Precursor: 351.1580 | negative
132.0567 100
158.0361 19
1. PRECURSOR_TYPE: [M-H]-
2. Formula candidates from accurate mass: C18H20N6O2 (+1.4 ppm), C17H33ClOS2 (-2.4 ppm), C13H21ClN10 (+3.9 ppm), C9H23F3N6O5 (-8.3 ppm); 59 CHNOPSFCl formulas within 10 ppm
3. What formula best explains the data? C18H20N6O2
4. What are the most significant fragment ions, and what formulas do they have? 158.0361 C8H4N3O-, 132.0567 C7H6N3-
5. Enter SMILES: CN1C(=O)CCC(C(=O)Nc2nc3ccccc3[nH]2)C1c1ccnn1C
6. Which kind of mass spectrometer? Bruker timsTOF Pro 2
7. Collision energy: 60 eV
8. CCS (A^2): 187.4
